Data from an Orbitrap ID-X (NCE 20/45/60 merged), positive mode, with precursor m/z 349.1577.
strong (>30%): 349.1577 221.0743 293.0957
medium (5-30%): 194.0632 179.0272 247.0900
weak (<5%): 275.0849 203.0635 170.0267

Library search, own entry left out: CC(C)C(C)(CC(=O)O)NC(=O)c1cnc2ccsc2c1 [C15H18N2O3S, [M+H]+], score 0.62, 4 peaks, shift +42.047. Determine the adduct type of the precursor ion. [M+H]+. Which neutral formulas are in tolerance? C18H24N2O3S (-1.0 ppm), C10H26ClFN6O2S (-1.8 ppm), C26H20O (-2.8 ppm), C13H27F3N2OS2 (-3.6 ppm), C18H27ClF2S (+4.1 ppm); 35 CHNOPSFCl formulas within 5 ppm. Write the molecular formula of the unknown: C18H24N2O3S. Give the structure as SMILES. CCCCOC(=O)C(C)n1cnc2sc3c(c2c1=O)CCC(C)C3.
